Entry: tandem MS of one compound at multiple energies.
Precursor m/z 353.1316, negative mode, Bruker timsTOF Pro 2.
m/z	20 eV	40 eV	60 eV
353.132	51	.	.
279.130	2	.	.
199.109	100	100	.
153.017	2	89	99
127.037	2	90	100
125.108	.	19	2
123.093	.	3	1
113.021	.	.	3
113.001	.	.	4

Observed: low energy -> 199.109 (C9H15N2O3-) base peak; high energy -> 127.037 (C7H5F2-) base peak.
Precursor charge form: [M-H]-
Annotated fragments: 199.109 C9H15N2O3-; 153.017 C8H3F2O-; 127.037 C7H5F2-; 125.108 C7H13N2-
Based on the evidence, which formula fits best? C17H20F2N2O4
Candidate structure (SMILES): O=C(Cc1cccc(F)c1F)N1CCN(C2(C(=O)O)CCOC2)CC1
